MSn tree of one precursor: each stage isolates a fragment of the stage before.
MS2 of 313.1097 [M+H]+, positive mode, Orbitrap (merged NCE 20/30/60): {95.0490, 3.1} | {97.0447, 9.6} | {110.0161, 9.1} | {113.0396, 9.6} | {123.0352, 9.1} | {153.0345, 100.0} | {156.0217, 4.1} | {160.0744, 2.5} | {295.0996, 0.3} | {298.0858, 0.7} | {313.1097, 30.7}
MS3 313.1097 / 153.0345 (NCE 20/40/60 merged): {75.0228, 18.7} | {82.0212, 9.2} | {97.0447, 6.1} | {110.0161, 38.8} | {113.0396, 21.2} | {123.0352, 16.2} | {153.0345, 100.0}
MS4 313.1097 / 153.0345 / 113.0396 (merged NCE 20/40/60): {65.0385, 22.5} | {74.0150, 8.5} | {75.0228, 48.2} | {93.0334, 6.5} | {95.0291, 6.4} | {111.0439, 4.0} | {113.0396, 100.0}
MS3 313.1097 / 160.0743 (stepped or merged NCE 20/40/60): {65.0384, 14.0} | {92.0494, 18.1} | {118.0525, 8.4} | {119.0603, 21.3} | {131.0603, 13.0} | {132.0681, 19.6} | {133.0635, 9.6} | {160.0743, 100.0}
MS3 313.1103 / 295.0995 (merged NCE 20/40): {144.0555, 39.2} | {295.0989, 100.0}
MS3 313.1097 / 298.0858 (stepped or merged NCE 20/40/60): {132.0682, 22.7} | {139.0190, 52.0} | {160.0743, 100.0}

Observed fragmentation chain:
C16H14FN4O2+, minus C8H8N4 gives C8H6FO2+, minus C2O gives C6H6FO+
C16H14FN4O2+, minus C8H6FO2 gives C8H8N4+
C16H14FN4O2+, minus H2O gives C16H12FN4O+
C16H14FN4O2+, minus CH3 gives C15H11FN4O2+
Question: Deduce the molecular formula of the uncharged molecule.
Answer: C16H13FN4O2
Question: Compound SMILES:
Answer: N(C(=O)c1cc(F)ccc1OC)c1cccc(-c2ncn[nH]2)c1
